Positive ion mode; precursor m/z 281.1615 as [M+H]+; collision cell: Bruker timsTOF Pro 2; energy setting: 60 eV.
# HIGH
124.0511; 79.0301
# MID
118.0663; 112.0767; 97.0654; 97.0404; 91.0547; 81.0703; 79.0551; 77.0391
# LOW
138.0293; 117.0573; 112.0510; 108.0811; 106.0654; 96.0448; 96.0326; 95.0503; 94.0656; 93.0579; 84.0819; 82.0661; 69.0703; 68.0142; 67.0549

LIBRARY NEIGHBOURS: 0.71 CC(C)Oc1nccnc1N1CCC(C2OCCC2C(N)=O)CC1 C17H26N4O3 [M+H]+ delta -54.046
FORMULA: C13H20N4O3
SMILES: CCOc1cc(NCC2(C(N)=O)CCOCC2)ncn1
